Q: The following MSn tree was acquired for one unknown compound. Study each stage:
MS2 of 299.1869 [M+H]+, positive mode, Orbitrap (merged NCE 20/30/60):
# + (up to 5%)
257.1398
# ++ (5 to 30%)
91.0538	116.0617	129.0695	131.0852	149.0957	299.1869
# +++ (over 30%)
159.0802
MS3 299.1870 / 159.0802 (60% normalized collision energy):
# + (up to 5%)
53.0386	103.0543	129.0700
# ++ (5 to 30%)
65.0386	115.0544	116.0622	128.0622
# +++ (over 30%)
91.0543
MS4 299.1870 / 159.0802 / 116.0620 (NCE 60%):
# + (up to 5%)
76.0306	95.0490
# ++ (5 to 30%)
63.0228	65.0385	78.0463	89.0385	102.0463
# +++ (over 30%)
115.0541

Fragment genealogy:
C17H23N4O+, minus C6H12N4 gives C11H11O+, minus C2H3O gives C9H8+
1. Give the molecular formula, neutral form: C17H22N4O
2. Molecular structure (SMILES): CC(C)n1cnnc1CNC(=O)c1ccc2c(c1)CCCC2
